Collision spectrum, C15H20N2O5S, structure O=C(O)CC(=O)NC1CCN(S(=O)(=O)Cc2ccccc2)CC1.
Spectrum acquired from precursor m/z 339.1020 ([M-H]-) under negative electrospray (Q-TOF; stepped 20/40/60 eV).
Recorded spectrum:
pic 63.964 intensité 2 O2S-, pic 112.076 intensité 3 C6H10NO-, pic 141.103 intensité 21 C7H13N2O-, pic 153.002 intensité 3 C7H5O2S-, pic 154.009 intensité 3 C7H6O2S-, pic 155.017 intensité 15 C7H7O2S-, pic 253.102 intensité 2 C12H17N2O2S-, pic 295.113 intensité 100 C14H19N2O3S-, pic 339.103 intensité 2 C15H19N2O5S-
Ion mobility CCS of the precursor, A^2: 173.7
